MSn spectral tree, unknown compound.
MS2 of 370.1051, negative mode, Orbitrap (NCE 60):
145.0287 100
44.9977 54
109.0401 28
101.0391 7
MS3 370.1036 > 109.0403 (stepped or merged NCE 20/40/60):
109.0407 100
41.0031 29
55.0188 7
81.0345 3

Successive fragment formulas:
C18H16N3O6- -(C13H11NO5)-> C5H5N2O-
{"adduct": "[M+HCOO]-", "formula": "C17H15N3O4", "smiles": "Cc1ccc(=O)n(CCNC(=O)c2cc(=O)c3ccccc3o2)n1"}
